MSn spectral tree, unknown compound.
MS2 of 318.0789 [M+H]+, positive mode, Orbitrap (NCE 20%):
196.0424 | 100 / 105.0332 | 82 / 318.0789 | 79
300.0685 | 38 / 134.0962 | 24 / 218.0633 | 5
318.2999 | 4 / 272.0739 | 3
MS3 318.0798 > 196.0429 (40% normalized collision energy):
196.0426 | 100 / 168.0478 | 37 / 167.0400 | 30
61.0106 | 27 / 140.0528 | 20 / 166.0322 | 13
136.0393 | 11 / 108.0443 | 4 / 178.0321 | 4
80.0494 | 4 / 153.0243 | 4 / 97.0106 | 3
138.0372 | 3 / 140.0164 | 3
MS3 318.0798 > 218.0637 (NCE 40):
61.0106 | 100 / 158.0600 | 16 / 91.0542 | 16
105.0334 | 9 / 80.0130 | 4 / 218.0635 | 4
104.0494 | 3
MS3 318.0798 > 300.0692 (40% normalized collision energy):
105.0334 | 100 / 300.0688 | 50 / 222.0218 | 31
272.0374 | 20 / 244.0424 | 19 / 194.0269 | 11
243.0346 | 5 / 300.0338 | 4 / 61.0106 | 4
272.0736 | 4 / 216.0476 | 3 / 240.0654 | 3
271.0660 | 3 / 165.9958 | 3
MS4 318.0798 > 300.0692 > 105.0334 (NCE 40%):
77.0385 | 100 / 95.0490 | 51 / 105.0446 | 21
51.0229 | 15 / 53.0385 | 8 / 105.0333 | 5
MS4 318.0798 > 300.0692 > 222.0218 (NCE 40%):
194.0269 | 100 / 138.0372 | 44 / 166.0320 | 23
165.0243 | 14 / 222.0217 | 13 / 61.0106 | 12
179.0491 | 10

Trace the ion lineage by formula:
C16H16NO4S+ -(C7H6O2)-> C9H10NO2S+
C16H16NO4S+ -(C4H4O3)-> C12H12NOS+
C16H16NO4S+ -(H2O)-> C16H14NO3S+ -(C9H9NO2S)-> C7H5O+
C16H16NO4S+ -(H2O)-> C16H14NO3S+ -(C6H6)-> C10H8NO3S+
Molecular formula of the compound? C16H15NO4S
Identify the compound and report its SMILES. O=C(O)CC1CC(C(=O)c2ccccc2)=C2SCCN2C1=O
